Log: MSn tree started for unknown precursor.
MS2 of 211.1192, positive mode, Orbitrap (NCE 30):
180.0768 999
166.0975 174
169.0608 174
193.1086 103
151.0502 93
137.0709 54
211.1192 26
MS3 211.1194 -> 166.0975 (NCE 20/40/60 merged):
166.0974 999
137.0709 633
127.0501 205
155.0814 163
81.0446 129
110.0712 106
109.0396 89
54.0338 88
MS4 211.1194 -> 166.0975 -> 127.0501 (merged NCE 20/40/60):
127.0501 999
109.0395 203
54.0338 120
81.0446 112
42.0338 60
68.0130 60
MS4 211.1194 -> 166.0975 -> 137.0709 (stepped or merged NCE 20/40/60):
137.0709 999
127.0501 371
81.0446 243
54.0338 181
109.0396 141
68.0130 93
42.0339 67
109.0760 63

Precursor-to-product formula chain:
C9H15N4O2+ -(CH3NO)-> C8H12N3O+ -(CH3N)-> C7H9N2O+
Selected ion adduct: [M+H]+. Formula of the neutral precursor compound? C9H14N4O2. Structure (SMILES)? CCn1cnc(C(=O)NC)c1C(=O)NC. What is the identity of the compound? Etimizol.
